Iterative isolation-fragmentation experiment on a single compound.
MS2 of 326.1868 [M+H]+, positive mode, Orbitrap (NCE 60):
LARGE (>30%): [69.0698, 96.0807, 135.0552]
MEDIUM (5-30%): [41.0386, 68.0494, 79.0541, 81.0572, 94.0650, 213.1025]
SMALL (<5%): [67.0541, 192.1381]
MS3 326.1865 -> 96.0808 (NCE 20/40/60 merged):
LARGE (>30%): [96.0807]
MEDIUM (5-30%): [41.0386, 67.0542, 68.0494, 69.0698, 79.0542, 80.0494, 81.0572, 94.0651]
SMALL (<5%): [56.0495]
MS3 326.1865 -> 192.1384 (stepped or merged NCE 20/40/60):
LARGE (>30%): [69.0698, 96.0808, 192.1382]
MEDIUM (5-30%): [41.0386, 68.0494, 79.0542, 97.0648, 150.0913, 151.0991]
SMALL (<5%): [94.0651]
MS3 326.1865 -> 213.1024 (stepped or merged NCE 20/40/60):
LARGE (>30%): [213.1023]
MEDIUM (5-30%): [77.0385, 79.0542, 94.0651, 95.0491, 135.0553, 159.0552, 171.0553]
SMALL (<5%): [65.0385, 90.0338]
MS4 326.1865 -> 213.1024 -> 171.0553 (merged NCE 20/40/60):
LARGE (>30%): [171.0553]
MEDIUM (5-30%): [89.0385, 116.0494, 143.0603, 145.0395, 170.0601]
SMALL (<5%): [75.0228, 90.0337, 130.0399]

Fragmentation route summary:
C19H24N3O2+ -(C13H14N2O2)-> C6H10N+
C19H24N3O2+ -(C7H6N2O)-> C12H18NO+
C19H24N3O2+ -(C6H11NO)-> C13H13N2O+ -(C3H6)-> C10H7N2O+
Q: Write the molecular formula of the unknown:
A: C19H23N3O2
Q: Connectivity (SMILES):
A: O=C(C1CCCC1)N1CC2CCC2(Nc2nc3ccccc3o2)C1
